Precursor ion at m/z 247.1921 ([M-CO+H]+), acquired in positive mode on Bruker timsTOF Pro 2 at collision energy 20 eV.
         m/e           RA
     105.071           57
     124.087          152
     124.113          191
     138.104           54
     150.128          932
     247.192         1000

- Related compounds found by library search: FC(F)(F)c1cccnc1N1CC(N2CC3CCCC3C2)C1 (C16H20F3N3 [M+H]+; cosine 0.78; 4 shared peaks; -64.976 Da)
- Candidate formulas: C15H22N4O (+1.4 ppm), C13H27N2O2P (-4.7 ppm), C10H22F4N4 (+6.1 ppm); 8 CHNOPSFCl formulas within 10 ppm
- What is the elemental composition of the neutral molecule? C15H22N4O
- Structure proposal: Cn1cc(N2CCN(CC3CC=CCC3)CC2=O)cn1
- Compound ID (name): 4-[(cyclohex-3-en-1-yl)methyl]-1-(1-methyl-1H-pyrazol-4-yl)piperazin-2-one
